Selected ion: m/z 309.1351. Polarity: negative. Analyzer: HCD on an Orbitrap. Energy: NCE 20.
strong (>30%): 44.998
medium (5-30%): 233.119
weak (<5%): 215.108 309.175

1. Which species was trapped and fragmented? [M+HCOO]-
2. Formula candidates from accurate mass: C8H17F5N4 (-1.7 ppm), C15H20O4 (+2.8 ppm), C13H22F2OS (+3.6 ppm); 7 CHNOPSFCl formulas within 5 ppm
3. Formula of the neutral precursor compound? C15H20O4
4. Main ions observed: 233.119 C14H17O3-, 215.108 C14H15O2-
5. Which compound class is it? Prenol lipids
6. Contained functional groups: ketone, alcohol
7. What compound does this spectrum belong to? (3S,6S,7R)-illudin S
8. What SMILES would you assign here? CC1=C2C(=CC(C)(CO)C2O)C(=O)C(C)(O)C12CC2
9. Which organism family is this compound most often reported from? Omphalotaceae
